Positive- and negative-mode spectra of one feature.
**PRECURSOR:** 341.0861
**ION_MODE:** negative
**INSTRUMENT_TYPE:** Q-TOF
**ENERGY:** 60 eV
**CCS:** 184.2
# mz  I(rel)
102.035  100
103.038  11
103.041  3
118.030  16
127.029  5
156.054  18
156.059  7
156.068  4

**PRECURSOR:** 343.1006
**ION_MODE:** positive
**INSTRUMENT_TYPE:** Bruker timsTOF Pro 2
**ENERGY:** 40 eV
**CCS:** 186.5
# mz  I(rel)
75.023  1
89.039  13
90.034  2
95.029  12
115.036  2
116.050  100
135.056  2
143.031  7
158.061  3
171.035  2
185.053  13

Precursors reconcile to 342.0934 from 341.0861 as [M-H]-; 342.0933 from 343.1006 as [M+H]+.
{"formula": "C17H12F2N4O2", "fragments": "from the [M+H]+ precursor, 185.053 C8H7F2N2O+; 143.031 C7H5F2O+; 116.050 C8H6N+; 95.029 C6H4F+; 89.039 C7H5+", "smiles": "N#Cc1cccc(CNc2nnc(-c3cccc(OC(F)F)c3)o2)c1"}
